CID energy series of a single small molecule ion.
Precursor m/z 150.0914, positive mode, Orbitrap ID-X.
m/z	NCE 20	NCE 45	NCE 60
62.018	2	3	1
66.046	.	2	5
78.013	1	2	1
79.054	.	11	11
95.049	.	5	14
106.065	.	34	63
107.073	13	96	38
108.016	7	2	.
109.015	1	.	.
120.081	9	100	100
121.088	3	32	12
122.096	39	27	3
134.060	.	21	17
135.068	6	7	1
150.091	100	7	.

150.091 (C9H12NO+) dominates at low energy and 120.081 (C8H10N+) at high energy.
Question: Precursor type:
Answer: [M+H]+
Question: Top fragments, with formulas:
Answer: 134.060 C8H8NO+, 122.096 C8H12N+, 121.088 C8H11N+, 120.081 C8H10N+, 107.073 C7H9N+, 106.065 C7H8N+, 79.054 C6H7+
Question: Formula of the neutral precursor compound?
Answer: C9H11NO
Question: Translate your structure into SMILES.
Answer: CN(C)c1ccc(C=O)cc1
Question: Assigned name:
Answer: 4-(DIMETHYLAMINO)BENZALDEHYDE
